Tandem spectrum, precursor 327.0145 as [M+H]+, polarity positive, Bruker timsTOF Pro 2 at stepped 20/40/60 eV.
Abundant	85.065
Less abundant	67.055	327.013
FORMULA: C13H12BrFN2O2
SMILES: Fc1cc(-c2noc(C3CCCCO3)n2)ccc1Br
